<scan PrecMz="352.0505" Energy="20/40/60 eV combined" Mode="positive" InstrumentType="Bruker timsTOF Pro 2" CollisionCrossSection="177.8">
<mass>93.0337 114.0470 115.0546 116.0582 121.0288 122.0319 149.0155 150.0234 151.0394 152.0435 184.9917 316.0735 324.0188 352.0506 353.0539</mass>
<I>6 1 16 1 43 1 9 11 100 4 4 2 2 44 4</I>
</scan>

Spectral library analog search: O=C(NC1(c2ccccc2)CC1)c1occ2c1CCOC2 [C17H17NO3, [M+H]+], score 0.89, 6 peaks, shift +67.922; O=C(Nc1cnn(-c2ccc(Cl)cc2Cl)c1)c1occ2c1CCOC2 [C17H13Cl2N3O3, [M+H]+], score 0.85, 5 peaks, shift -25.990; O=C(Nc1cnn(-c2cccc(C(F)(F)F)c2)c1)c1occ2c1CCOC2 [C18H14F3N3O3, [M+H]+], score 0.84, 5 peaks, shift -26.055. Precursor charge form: [M+H]+. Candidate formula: C17H15Cl2NO3. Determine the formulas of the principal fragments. 151.0394 C8H7O3+, 121.0288 C7H5O2+, 115.0546 C9H7+. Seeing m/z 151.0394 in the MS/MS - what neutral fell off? C9H9Cl2N. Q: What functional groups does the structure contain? amide; benzene ring; furan; aryl chloride. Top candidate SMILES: O=C(NC1(c2c(Cl)cccc2Cl)CC1)c1occ2c1CCOC2. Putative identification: N-[1-(2,6-dichlorophenyl)cyclopropyl]-4H,6H,7H-furo[3,4-c]pyran-1-carboxamide.
